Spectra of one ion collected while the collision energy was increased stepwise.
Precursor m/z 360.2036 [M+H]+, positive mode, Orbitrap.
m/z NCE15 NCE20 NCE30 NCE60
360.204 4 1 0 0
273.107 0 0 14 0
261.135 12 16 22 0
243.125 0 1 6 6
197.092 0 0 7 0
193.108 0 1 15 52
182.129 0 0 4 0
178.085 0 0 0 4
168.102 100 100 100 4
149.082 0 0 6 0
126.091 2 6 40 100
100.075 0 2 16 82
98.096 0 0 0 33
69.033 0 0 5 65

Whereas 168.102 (C9H14NO2+) is the most intense fragment under gentle conditions, 126.091 (C7H12NO+) prevails under harsh ones.
{"fragments": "261.135 C13H17N4O2+; 193.108 C9H13N4O+; 168.102 C9H14NO2+; 126.091 C7H12NO+; 100.075 C5H10NO+; 98.096 C6H12N+; 69.033 C4H5O+", "formula": "C18H25N5O3", "smiles": "Cc1cc2c(c(NC(=O)CC(C)N3CCCCC3=O)nn2C)c(=O)n1C"}
